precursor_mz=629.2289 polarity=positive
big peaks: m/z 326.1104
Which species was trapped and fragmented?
[2M+Na]+
From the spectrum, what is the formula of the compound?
C13H16F3N3O2
Calculated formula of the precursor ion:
C26H32F6N6NaO4+
Instrument:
Bruker timsTOF Pro 2
Which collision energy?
40 eV
CCS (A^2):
235.6
